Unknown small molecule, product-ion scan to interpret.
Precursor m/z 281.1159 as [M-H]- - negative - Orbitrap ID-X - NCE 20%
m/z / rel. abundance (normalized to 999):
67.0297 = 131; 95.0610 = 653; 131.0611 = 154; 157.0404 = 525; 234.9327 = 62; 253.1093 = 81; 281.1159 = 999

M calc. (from [M-H]-): 281.1159 + 1.0073 = 282.1232 Da
Mass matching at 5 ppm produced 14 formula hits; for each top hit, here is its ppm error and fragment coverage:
C14H14N6O +0.9 ppm, 96%
C11H15FN6O2 -3.1 ppm, 96%
C12H19N4O2P -4.9 ppm, 91%
Result: C14H14N6O (+0.9 ppm, RDBE 11). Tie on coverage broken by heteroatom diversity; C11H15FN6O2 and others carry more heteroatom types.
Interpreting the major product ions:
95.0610 C5H7N2-, loss of C9H6N4O
67.0297 C3H3N2-, loss of C11H10N4O
Portions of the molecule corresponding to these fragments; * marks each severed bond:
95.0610 *c1cnn(CC)c1
67.0297 *c1cnn(*)c1
Formula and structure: C14H14N6O; c1cc(NC(=O)c2cnn(CC)c2)ccc1-n1ccnn1
